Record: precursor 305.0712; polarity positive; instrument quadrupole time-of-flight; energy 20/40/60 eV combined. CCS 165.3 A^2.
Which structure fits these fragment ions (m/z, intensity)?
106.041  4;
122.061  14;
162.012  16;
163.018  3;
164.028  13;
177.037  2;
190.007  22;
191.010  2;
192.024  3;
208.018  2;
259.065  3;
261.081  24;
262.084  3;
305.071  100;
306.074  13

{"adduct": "[M+H]+", "neutral_mass": "304.0630", "fragments": "261.081 C12H13N4OS+; 190.007 C8H4N3OS+; 164.028 C7H6N3S+; 162.012 C7H4N3S+", "formula": "C13H12N4O3S", "smiles": "O=C(O)C1CCCN1C(=O)c1cnc(-c2ncccn2)s1"}
